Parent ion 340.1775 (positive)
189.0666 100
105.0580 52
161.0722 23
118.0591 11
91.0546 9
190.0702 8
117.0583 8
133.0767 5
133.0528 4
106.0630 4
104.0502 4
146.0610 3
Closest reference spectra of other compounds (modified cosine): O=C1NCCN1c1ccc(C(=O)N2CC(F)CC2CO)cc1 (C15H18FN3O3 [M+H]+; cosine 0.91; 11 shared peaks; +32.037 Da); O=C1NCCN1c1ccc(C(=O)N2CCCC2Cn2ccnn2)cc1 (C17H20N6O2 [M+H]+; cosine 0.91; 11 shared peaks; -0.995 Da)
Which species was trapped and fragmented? [M+H]+
Molecular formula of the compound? C18H21N5O2
Contained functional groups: amide; urea; benzene ring; imidazole
Proposed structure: O=C(NC1CCCC1n1ccnc1)c1ccc(N2CCNC2=O)cc1
Which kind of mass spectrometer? Bruker timsTOF Pro 2
Collision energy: 60 eV
Collision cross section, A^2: 175.1
